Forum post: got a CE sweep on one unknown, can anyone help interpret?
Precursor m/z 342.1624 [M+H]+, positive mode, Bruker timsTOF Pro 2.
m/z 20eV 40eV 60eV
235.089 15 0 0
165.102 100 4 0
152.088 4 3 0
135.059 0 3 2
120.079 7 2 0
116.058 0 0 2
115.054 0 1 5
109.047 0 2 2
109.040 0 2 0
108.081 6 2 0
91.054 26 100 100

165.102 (C9H13N2O+) rules the low-energy spectrum, and 91.054 (C7H7+) rules the high-energy one.
Q: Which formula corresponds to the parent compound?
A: C19H20FN3O2
Q: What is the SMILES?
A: O=C(CNC(=O)NC1CC1c1cccc(F)c1)NCc1ccccc1
